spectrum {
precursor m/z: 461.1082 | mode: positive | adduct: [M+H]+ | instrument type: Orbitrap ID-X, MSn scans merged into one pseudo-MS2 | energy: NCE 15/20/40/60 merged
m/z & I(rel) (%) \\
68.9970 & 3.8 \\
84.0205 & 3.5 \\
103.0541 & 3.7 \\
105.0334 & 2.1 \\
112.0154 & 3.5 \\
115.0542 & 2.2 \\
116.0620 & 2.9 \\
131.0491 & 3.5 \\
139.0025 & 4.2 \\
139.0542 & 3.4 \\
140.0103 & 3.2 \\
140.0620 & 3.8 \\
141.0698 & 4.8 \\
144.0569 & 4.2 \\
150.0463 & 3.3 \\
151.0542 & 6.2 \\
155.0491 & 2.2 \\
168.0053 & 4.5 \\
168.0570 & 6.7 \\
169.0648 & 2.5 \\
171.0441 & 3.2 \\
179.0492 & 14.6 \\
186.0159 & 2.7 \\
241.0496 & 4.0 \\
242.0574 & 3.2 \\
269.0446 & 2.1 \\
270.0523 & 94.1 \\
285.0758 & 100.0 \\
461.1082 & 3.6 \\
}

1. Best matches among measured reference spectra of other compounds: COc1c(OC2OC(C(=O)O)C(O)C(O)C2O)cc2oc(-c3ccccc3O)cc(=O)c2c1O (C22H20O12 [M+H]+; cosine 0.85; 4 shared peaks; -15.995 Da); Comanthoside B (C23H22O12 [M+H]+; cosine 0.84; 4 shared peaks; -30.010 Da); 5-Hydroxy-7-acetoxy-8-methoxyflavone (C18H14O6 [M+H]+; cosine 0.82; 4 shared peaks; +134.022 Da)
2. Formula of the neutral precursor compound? C22H20O11
3. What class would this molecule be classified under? Phenylpropanoids and polyketides > Flavonoids > Flavonoid glycosides
4. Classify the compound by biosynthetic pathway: Shikimates and Phenylpropanoids > Flavonoids
5. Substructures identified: carboxylic acid, phenol, alcohol, methoxy, glycoside, benzene ring
6. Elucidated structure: COc1c(OC2OC(C(=O)O)C(O)C(O)C2O)cc(O)c2c(=O)cc(-c3ccccc3)oc12
7. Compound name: Wogonoside
8. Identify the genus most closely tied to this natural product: Scutellaria
